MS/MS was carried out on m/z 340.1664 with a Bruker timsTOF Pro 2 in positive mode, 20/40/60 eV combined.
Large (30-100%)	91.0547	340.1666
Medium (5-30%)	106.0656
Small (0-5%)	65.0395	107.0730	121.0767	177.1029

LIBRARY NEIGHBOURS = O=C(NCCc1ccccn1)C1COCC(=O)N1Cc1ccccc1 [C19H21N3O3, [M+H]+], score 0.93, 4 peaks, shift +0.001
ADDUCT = [M+H]+
FORMULA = C19H21N3O3
PRECURSOR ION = C19H22N3O3+
SMILES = Cc1ccc(CNC(=O)C2COCC(=O)N2Cc2ccccc2)cn1
NAME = 4-benzyl-N-[(6-methylpyridin-3-yl)methyl]-5-oxomorpholine-3-carboxamide
